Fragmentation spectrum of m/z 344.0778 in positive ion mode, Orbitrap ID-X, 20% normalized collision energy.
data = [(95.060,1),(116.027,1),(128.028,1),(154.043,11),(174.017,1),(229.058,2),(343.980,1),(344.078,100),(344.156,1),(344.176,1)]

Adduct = [M+H]+
Formula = C13H12F3N5OS
Smiles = Cc1nnc(N2CC(NC(=O)c3ccc(C(F)(F)F)nc3)C2)s1
